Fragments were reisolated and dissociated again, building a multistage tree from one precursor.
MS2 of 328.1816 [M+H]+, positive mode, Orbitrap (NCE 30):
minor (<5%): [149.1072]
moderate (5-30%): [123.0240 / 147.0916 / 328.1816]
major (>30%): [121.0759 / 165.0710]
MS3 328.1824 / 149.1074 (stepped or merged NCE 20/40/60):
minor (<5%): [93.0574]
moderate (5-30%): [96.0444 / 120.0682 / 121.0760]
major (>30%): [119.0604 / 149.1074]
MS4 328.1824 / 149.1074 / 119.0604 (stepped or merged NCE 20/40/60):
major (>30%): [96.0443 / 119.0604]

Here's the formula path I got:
C19H23FN3O+, minus C10H10FNO gives C9H13N2+, minus C2H6 gives C7H7N2+
- Which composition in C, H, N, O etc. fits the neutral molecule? C19H22FN3O
- Which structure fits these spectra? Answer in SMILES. O=C(CCCN1CCN(c2ccccn2)CC1)c1ccc(F)cc1
- Compound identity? Azaperone
